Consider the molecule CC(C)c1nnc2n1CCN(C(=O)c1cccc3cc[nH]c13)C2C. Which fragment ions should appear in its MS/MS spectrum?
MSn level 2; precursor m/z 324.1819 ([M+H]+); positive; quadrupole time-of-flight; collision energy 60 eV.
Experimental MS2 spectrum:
Strong (above 30% of base peak): 116.050
Medium (5-30%): 165.114, 144.045, 138.103, 123.079, 122.072, 89.039
Weak (below 5%): 181.145, 143.062, 96.056
Collision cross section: 181.1
